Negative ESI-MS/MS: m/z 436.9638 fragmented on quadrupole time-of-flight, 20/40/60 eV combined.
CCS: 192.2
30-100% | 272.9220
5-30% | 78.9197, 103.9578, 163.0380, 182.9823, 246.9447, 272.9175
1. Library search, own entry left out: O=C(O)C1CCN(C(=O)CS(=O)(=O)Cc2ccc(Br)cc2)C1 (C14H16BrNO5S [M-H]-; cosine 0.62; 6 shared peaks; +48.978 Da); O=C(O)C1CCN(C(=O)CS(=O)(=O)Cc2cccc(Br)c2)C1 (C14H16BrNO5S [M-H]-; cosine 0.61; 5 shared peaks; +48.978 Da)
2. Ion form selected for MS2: [M-H]-
3. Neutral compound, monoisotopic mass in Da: 437.9707
4. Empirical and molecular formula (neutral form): C17H15BrN2O3S2
5. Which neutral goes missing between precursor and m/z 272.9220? C8H8N2S
6. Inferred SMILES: Cc1cccc2sc(NC(=O)CS(=O)(=O)Cc3cccc(Br)c3)nc12
7. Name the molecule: 2-[(3-bromophenyl)methanesulfonyl]-N-(4-methyl-1,3-benzothiazol-2-yl)acetamide
